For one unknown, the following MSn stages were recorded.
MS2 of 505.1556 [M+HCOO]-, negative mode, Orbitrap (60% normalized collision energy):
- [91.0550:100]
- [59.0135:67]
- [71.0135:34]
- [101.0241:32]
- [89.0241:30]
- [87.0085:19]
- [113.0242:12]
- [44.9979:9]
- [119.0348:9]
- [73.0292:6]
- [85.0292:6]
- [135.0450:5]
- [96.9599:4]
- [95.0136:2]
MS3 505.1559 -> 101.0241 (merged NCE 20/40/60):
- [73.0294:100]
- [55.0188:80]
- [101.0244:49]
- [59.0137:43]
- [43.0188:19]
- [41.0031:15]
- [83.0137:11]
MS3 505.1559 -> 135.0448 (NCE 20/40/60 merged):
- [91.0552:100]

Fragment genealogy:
C21H29O14- -(C17H24O11)-> C4H5O3-
C21H29O14- -(C13H22O12)-> C8H7O2-
{"formula": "C20H28O12", "class": "Carbohydrates and carbohydrate conjugates", "smiles": "O=C(Cc1ccccc1)OCC1OC(OC2OC(CO)C(O)C(O)C2O)C(O)C(O)C1O"}
